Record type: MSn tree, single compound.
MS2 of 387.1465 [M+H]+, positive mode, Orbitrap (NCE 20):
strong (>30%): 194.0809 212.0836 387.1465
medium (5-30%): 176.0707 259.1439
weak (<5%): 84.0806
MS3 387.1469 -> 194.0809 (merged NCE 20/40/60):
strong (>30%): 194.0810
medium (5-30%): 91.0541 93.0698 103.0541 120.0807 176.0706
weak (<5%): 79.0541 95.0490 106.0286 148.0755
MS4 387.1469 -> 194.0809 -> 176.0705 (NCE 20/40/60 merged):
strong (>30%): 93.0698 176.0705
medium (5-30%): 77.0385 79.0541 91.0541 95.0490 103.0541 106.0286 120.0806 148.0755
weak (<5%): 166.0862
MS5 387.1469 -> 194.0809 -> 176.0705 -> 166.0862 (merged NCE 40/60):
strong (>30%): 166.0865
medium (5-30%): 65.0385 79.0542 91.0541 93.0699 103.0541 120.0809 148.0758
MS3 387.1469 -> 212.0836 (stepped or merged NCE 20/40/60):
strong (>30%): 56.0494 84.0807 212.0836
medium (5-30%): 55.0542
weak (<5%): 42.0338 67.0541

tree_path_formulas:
C21H24ClN2O3+ -(C10H9NO2)-> C11H15ClNO+
MolecularFormula: C21H23ClN2O3. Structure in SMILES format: O=C(c1cc2c([nH]c1=O)CCCC2)N1CCCC(Oc2ccccc2Cl)C1.
